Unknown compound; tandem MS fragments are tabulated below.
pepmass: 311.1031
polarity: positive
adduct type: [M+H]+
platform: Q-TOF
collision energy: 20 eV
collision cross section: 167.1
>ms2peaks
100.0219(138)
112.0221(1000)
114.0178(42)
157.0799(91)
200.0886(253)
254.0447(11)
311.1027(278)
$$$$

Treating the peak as [M+H]+ leaves a neutral of 311.1031 - 1.0073 = 310.0958 Da.
Formula: C15H16F2N2OS, +2.2 ppm, RDBE 8 (one of 58 candidates at 10 ppm).
Fragment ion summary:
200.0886 C10H12F2NO+, loss of C5H5NS
157.0799 C7H13N2S+, loss of C8H4F2O
112.0221 C5H6NS+, loss of C10H11F2NO
100.0219 C4H6NS+, loss of C11H11F2NO
Substructures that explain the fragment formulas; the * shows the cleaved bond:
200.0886 *N(CC)C(=O)Cc1ccc(F)c(F)c1
157.0799 *N(CC)CCc1nccs1
112.0221 *CCc1nccs1
100.0219 *Cc1nccs1
Conclusion: 2-(3,4-difluorophenyl)-N-ethyl-N-[2-(1,3-thiazol-2-yl)ethyl]acetamide, C15H16F2N2OS, CCN(CCc1nccs1)C(=O)Cc1ccc(F)c(F)c1.
